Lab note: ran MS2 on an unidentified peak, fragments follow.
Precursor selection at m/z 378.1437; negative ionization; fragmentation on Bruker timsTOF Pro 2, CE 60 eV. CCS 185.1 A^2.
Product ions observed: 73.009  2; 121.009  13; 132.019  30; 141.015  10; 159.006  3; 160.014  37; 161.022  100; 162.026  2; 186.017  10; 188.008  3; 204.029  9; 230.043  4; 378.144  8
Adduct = [M-H]-
Fragments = 230.043 C10H7F3NO2-; 204.029 C8H5F3NO2-; 186.017 C8H3F3NO-; 161.022 C7H4F3O-; 159.006 C7H2F3O-; 141.015 C7H3F2O-; 121.009 C7H2FO-
Formula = C19H20F3N3O2
Rdbe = 10
Smiles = Cn1nccc1C1CC2CCC(C1)N2C(=O)c1ccc(C(F)(F)F)cc1O
